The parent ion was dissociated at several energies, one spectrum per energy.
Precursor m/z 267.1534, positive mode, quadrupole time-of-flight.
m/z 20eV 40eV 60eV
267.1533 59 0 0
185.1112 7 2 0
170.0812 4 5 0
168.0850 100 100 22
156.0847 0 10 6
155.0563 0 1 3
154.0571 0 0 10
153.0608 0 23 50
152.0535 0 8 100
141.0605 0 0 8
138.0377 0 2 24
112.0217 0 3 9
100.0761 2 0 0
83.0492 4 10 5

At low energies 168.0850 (C9H14NS+) dominates the spectrum; 152.0535 (C8H10NS+) does so at high energies.
ADDUCT	[M+H]+
FRAGMENTS	168.0850 C9H14NS+, 153.0608 C8H11NS+, 152.0535 C8H10NS+, 138.0377 C7H8NS+
FORMULA	C14H22N2OS
SMILES	CC1CC1C(=O)NCCc1nc(C(C)(C)C)cs1
